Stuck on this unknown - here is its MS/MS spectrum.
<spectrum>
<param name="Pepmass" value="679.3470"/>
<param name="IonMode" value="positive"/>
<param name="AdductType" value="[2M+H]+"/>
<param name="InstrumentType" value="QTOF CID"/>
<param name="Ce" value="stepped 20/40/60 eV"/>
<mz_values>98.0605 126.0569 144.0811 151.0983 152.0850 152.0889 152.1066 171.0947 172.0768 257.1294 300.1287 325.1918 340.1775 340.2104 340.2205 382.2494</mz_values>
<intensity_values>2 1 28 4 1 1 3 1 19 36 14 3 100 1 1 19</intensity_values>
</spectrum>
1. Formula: C18H21N5O2
2. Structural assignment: Cc1cn(CC(=O)NCCCC(=O)Nc2cn[nH]c2)c2ccccc12
